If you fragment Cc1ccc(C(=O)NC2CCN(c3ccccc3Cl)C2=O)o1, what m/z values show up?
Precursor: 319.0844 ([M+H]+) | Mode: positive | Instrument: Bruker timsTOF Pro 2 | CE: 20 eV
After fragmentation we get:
301.074: 100 C16H14ClN2O2+ | 319.084: 79 C16H16ClN2O3+ | 194.037: 77 C10H9ClNO+ | 237.044: 77 C11H10ClN2O2+ | 109.029: 38 C6H5O2+ | 140.027: 16 C7H7ClN+ | 273.079: 9 C15H14ClN2O+ | 166.042: 6 C9H9ClN+ | 209.048: 5 C10H10ClN2O+ | 152.071: 5 C8H10NO2+
